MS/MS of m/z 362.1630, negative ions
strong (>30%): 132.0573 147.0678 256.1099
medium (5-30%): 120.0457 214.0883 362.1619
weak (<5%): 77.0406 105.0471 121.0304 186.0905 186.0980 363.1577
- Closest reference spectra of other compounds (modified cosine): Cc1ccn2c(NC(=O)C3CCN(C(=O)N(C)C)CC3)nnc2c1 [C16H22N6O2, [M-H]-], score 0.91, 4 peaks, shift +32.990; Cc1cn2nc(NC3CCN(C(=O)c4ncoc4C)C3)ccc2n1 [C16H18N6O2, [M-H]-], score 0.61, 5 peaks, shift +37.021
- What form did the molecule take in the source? [M-H]-
- Monoisotopic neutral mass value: 363.1695
- Assigned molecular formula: C20H21N5O2
- SMILES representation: Cc1ccn2c(NC(=O)C3CCN(C(=O)c4ccccc4)CC3)nnc2c1
- Instrument: Bruker timsTOF Pro 2
- Energy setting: 40 eV
- Collision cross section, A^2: 198.7
